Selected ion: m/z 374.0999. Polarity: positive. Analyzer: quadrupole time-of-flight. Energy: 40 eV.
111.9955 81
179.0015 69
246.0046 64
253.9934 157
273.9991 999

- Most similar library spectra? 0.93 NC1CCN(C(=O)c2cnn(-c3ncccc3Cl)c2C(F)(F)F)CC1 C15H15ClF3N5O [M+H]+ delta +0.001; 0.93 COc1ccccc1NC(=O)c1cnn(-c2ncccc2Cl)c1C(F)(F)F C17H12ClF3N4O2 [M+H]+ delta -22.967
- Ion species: [M+H]+
- Exact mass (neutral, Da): 373.0917
- Formula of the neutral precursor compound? C15H15ClF3N5O
- Assigned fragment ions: 273.9991 C10H4ClF3N3O+; 253.9934 C10H3ClF2N3O+; 246.0046 C9H4ClF3N3+
- Putative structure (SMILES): n1(-c2ncccc2Cl)ncc(C(=O)N2CCCNCC2)c1C(F)(F)F
